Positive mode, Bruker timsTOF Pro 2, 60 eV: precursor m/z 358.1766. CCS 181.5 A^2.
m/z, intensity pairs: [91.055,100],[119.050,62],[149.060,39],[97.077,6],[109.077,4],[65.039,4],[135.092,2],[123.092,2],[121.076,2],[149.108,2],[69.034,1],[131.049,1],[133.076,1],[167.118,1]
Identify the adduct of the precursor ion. [M+H]+
Can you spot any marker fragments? 91.055 = benzyl/tropylium
Formula: C19H23N3O4
rdbe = 10
Which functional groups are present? amide, benzene ring, pyrazole
Structural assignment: Cc1c(C2OCCC2C(=O)NC(C)c2ccc3c(c2)OCO3)cnn1C
